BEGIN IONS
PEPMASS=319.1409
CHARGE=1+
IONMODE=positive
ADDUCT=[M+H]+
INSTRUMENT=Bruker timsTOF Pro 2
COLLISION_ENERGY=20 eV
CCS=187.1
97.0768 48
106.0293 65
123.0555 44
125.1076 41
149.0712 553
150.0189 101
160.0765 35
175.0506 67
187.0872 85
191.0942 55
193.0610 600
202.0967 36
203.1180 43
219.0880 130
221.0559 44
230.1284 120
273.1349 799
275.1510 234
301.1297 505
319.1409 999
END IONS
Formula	C15H18N4O4
Fragments	301.1297 C15H17N4O3+; 275.1510 C14H19N4O2+; 273.1349 C14H17N4O2+; 219.0880 C10H11N4O2+; 193.0610 C9H9N2O3+; 175.0506 C9H7N2O2+; 150.0189 C7H4NO3+; 149.0712 C8H9N2O+
Rdbe	9
Smiles	CC(NC(=O)c1ccnc(C(=O)O)c1)c1nc(C(C)(C)C)no1
